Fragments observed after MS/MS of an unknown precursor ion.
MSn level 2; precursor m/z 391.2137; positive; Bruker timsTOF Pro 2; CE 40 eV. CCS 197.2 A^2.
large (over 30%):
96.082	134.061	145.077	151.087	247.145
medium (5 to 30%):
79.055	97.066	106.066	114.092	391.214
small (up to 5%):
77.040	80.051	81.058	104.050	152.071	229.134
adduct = [M+H]+
formula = C23H26N4O2
smiles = Cc1cncc(CC(=O)NC2CC(Cn3ccnc3-c3ccccc3)CC2O)c1
